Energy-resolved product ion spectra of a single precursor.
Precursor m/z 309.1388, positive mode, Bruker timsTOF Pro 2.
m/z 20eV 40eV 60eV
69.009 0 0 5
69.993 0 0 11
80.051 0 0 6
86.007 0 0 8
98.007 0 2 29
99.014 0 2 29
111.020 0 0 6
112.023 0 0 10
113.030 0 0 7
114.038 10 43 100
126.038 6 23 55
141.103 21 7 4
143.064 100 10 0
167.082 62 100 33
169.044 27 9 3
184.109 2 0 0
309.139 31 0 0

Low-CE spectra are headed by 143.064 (C6H11N2S+); high-CE spectra are headed by 114.038 (C5H8NS+).
{"adduct": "[M+H]+", "fragments": "169.044 C7H9N2OS+; 167.082 C8H11N2O2+; 143.064 C6H11N2S+; 141.103 C7H13N2O+; 126.038 C6H8NS+; 114.038 C5H8NS+; 99.014 C4H5NS+; 98.007 C4H4NS+", "formula": "C14H20N4O2S", "smiles": "CC(CNC(=O)Nc1cc(C(C)(C)C)on1)c1nccs1", "name": "3-(5-tert-butyl-1,2-oxazol-3-yl)-1-[2-(1,3-thiazol-2-yl)propyl]urea"}
